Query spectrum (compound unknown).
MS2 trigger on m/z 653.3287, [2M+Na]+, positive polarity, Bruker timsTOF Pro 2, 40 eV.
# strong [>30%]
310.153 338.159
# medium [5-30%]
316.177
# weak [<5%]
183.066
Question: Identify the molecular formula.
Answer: C16H21N5O2
Question: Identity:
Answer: N-methyl-N-({2-[2-(oxolan-2-yl)ethyl]-2H-1,2,3,4-tetrazol-5-yl}methyl)benzamide
Question: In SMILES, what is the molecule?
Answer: CN(Cc1nnn(CCC2CCCO2)n1)C(=O)c1ccccc1
